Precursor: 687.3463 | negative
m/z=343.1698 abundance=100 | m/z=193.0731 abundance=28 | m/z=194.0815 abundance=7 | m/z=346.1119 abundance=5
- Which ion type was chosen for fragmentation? [2M-H]-
- Formula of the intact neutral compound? C14H22F2N6O2
- Assign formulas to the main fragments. 343.1698 C14H21F2N6O2-, 193.0731 C8H9N4O2-
- Structure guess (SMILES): O=C(NCc1nnc(C2CCCO2)[nH]1)N1CCN(CC(F)F)CC1
- Which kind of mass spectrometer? Bruker timsTOF Pro 2
- Collision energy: stepped 20/40/60 eV
- Collision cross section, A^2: 250.9
